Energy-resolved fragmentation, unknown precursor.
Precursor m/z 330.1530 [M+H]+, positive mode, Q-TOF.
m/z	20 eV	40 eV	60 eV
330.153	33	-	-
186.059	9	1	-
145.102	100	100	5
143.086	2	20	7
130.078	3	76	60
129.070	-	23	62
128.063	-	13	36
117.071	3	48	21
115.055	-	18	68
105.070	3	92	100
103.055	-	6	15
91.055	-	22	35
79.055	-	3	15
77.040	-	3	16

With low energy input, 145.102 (C11H13+) is the prominent product ion; with high energy input, 105.070 (C8H9+) is.
formula: C19H23NO2S
smiles: Cc1ccccc1C1CC(NCc2ccc(S(C)(=O)=O)cc2)C1
